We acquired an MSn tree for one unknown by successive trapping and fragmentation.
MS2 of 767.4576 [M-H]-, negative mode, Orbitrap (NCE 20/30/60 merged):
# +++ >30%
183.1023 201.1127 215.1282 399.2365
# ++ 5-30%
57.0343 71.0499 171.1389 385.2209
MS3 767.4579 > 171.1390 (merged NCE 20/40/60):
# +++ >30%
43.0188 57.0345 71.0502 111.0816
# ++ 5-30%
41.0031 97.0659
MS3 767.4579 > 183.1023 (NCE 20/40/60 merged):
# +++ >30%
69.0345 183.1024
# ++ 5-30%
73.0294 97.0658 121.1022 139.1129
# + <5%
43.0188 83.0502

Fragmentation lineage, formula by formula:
C41H67O13- -(C31H48O11)-> C10H19O2-
C41H67O13- -(C31H52O10)-> C10H15O3-
Formula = C41H68O13
Class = Organic acids and derivatives > Carboxylic acids and derivatives > Tetracarboxylic acids and derivatives
Smiles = CCC(O)CC1CCC(C(C)C(=O)OC(C)CC2CCC(C(C)C(=O)OC(C)CC3CCC(C(C)C(=O)OC(C)CC4CCC(C(C)C(=O)O)O4)O3)O2)O1
